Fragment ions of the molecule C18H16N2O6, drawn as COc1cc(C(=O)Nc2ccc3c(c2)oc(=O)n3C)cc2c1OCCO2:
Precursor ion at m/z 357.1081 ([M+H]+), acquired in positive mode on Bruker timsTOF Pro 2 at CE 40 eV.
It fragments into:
107.050; 5 (C7H7O+) | 137.024; 8 (C7H5O3+) | 152.047; 5 (C8H8O3+) | 163.051; 17 (C8H7N2O2+) | 165.055; 25 (C9H9O3+) | 167.071; 14 (C9H11O3+) | 191.046; 6 (C9H7N2O3+) | 193.050; 100 (C10H9O4+)
Ion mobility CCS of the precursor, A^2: 188.9
